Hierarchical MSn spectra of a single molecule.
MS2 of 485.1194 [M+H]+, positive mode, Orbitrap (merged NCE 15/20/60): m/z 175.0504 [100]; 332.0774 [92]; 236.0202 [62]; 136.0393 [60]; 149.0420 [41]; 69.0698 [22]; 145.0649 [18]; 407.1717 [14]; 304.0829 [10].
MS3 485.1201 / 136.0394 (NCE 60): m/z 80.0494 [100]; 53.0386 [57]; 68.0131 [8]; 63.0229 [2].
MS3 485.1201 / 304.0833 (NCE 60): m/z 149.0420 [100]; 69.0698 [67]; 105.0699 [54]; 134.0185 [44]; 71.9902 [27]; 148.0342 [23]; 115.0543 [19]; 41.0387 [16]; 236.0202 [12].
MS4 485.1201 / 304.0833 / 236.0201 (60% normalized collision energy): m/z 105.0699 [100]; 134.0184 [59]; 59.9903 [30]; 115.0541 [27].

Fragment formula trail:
C24H25N2O5S2+, minus C17H19NO3S2 gives C7H6NO2+
C24H25N2O5S2+, minus C8H7NO4 gives C16H18NOS2+, minus C5H8 gives C11H10NOS2+
Which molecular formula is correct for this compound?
C24H24N2O5S2
What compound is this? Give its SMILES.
Cc1ccc(C=C2SC(=S)N(CCCCCC(=O)Nc3ccc(C(=O)O)c(O)c3)C2=O)cc1
